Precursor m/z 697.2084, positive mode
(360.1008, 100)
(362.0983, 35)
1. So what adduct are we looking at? [2M+Na]+
2. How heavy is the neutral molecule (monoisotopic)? 337.1106
3. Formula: C15H17ClFN5O
4. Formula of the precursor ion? C30H34Cl2F2N10NaO2+
5. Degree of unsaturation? 9
6. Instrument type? Bruker timsTOF Pro 2
7. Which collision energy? 20 eV
8. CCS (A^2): 255.9
